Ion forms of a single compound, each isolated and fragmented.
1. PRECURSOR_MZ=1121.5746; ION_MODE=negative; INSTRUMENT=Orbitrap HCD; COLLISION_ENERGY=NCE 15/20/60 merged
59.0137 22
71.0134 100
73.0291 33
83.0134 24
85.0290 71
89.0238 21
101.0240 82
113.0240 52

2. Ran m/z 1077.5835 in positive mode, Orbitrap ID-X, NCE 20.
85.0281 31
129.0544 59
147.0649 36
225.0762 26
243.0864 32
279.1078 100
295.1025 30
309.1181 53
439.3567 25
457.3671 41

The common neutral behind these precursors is 1076.5764 from 1121.5746 as [M+HCOO]-; 1076.5762 from 1077.5835 as [M+H]+.
1. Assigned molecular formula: C53H88O22
2. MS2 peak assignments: from the [M+HCOO]- precursor, 113.0240 C5H5O3-, 101.0240 C4H5O3-, 85.0290 C4H5O2-, 73.0291 C3H5O2-, 71.0134 C3H3O2-
3. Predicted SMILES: OC1C(OC2C(OC3COC(OC4CCC5(C)C(CCC6(C)C5CCC57OCC8(CCC(C)(CO)CC85)C(O)CC67C)C4(C)C)C(OC4OC(CO)C(O)C(O)C4O)C3O)OC(CO)C(O)C2O)OC(C)C(O)C1O
4. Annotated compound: ardisicrenoside A
5. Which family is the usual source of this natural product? Primulaceae
